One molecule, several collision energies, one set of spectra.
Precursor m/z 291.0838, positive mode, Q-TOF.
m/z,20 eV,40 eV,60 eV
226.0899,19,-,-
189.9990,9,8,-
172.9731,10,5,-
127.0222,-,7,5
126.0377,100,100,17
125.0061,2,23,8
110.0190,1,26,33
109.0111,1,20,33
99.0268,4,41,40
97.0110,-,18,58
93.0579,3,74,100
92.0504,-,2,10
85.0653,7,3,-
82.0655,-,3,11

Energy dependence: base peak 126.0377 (C6H8NS+) at low CE -> 93.0579 (C6H7N+) at high CE.
adduct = [M+H]+
fragments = 126.0377 C6H8NS+, 110.0190 C6H6S+, 109.0111 C6H5S+, 99.0268 C5H7S+, 97.0110 C5H5S+, 93.0579 C6H7N+, 92.0504 C6H6N+, 82.0655 C5H8N+
formula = C11H18N2O3S2
smiles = O=S(N)(=O)c1ccc(CCNC(=O)CC(C)C)s1
